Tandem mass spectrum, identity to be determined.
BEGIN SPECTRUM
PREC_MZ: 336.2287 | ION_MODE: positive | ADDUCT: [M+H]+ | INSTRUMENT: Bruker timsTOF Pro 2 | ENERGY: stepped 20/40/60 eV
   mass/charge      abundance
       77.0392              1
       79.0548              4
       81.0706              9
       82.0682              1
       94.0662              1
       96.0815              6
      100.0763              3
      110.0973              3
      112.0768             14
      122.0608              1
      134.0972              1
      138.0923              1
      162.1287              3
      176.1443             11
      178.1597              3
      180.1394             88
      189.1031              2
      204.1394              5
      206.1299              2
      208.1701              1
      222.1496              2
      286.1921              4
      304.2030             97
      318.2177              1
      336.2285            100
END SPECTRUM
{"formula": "C18H29N3O3", "rdbe": "6", "smiles": "COC1(CN2CCCC(O)(Cc3nc(C4CC4)no3)C2)CCCC1"}
